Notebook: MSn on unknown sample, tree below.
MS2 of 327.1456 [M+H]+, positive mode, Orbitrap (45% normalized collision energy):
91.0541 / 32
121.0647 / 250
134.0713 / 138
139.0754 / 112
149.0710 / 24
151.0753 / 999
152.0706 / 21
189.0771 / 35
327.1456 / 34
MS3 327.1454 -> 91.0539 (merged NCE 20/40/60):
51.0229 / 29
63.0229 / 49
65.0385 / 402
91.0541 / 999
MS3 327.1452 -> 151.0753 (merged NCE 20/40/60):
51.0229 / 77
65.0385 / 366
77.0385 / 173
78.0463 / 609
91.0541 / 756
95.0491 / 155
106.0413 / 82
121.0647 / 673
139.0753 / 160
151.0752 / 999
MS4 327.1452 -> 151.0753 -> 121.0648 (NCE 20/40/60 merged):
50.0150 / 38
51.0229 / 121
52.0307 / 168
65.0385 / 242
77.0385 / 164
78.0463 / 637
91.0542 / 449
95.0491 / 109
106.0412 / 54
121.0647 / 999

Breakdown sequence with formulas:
C17H19N4O3+ -(C10H12N4O3)-> C7H7+
C17H19N4O3+ -(C8H8N4O)-> C9H11O2+ -(CH2O)-> C8H9O+
Give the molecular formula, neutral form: C17H18N4O3. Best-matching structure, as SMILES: c1cc(OC)cc(OC)c1CNC(=O)c1ccc2nc(C)cn2n1.
